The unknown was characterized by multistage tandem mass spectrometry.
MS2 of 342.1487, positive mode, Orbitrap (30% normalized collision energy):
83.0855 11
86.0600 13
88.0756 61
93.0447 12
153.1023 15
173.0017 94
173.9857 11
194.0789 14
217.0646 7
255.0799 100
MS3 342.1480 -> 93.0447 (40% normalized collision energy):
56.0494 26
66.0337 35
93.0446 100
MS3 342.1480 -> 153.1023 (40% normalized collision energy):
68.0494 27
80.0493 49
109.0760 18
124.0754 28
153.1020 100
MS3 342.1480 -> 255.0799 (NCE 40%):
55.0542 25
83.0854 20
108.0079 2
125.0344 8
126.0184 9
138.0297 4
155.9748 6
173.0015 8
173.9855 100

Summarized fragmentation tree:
C15H24N3O4S+ -(C10H19NO4S)-> C5H5N2+
C15H24N3O4S+ -(C4H9NO)-> C11H15N2O3S+
- Anyone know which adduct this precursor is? [M+H]+
- Provide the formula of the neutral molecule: C15H23N3O4S
- Resolved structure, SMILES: O=C(NC1CCCCC1)c1cc(S(=O)(=O)N2CCOCC2)c[nH]1
